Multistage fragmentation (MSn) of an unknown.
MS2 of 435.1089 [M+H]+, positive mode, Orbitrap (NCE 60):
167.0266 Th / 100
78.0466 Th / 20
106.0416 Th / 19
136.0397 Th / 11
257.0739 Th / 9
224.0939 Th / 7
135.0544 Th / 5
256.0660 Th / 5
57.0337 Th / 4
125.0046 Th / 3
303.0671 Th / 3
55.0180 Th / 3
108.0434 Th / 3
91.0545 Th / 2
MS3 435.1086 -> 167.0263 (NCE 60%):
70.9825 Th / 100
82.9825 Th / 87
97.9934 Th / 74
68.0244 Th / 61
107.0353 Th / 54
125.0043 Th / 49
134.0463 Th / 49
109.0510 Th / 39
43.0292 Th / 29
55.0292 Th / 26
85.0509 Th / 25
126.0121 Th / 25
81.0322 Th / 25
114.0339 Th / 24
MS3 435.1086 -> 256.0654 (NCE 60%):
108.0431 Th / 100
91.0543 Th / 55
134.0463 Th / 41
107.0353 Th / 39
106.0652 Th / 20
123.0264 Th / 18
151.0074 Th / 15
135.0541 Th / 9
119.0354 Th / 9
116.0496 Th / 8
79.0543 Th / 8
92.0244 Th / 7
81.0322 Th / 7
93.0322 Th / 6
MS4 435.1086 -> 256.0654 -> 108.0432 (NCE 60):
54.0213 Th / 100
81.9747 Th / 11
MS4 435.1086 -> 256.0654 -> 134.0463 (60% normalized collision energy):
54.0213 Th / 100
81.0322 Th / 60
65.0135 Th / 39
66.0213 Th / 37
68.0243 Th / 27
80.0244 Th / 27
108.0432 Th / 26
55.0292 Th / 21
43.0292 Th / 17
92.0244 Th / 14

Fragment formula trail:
C17H19N6O6S+ -(C5H9NO6)-> C12H10N5S+ -(C7H6S)-> C5H4N5+
1. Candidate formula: C17H18N6O6S
2. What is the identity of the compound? NBTGR
3. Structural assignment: Nc1nc(SCc2ccc([N+](=O)[O-])cc2)c2ncn(C3OC(CO)C(O)C3O)c2n1
